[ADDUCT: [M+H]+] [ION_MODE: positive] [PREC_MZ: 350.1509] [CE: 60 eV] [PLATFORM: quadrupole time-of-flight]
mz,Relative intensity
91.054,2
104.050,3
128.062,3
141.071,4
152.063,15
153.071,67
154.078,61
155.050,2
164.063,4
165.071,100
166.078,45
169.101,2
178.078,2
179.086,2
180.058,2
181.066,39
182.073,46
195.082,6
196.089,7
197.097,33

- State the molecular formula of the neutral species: C20H19N3O3
- Structural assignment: COc1ccc(C(NC(=O)c2ccc(=O)n(C)n2)c2ccccc2)cc1
- Best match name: N-[(4-methoxyphenyl)(phenyl)methyl]-1-methyl-6-oxo-1,6-dihydropyridazine-3-carboxamide
